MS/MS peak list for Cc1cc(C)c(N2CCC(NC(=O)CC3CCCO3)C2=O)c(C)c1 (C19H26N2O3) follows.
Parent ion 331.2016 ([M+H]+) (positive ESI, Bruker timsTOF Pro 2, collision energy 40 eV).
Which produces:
mz	relative abundance [%]	label
71.0494	10	C4H7O+
119.0861	4	C9H11+
146.0966	2	C10H12N+
148.1129	100	C10H14N+
158.0971	4	C11H12N+
160.0763	13	C10H10NO+
174.1289	3	C12H16N+
201.1397	9	C13H17N2+
202.1235	23	C13H16NO+
219.1497	37	C13H19N2O+
